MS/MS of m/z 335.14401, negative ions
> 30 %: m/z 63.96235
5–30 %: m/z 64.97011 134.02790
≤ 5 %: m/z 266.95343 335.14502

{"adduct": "[M-H]-", "formula": "C17H24N2O3S", "fragments": "134.02790 C4H8NO2S-, 64.97011 HO2S-, 63.96235 O2S-", "groups": "sulfone, urea, benzene ring", "smiles": "O=C(NC(c1ccccc1)C1CCCC1)N1CCS(=O)(=O)CC1", "instrument": "Orbitrap ID-X, MSn scans merged into one pseudo-MS2", "collision_energy": "NCE 15/20/30/40/60 merged"}
